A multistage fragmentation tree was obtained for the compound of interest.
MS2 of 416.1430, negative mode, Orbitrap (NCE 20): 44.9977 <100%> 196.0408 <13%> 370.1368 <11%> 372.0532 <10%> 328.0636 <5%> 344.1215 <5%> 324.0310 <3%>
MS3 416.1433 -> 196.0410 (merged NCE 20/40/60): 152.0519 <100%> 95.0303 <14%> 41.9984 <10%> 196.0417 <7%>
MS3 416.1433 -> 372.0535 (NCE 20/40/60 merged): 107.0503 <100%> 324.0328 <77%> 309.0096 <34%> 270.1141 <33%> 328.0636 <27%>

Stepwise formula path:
C21H20F2N3O4- -(FH11N)-> C21H9FN2O4-
Which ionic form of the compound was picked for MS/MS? [M+HCOO]-
Which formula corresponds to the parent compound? C20H19F2N3O2
Assigned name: 6-fluoro-N-[1-(2-fluorophenyl)-2-oxopyrrolidin-3-yl]-1,2,3,4-tetrahydroisoquinoline-2-carboxamide
Canonical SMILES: c1(N2CCC(NC(=O)N3CCc4cc(F)ccc4C3)C2=O)ccccc1F
